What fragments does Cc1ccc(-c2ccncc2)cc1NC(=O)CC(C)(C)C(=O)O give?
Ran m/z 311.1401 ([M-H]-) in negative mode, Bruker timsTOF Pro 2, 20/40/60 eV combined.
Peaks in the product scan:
83.051; 3 / 127.040; 18 / 183.093; 100 / 267.152; 4 / 293.130; 15 / 311.141; 26
CCS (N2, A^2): 180.3
